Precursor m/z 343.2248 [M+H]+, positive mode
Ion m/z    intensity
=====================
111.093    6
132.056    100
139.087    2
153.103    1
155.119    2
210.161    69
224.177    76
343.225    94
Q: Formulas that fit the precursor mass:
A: C15H27FN6O2 (-1.3 ppm), C18H26N6O (+2.1 ppm), C20H32F2S (-5.1 ppm), C20H35ClS (+8.0 ppm); 26 CHNOPSFCl formulas within 10 ppm
Q: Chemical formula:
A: C18H26N6O
Q: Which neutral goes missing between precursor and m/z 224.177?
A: C6H5N3
Q: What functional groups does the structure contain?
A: amide, tertiary amine, pyrrolidine, imidazole
Q: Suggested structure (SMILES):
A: O=C(CN1CCCN(Cc2cnc3cnccn23)CC1)N1CCCC1
Q: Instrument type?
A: Bruker timsTOF Pro 2
Q: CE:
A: 20 eV
Q: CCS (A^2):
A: 182.3
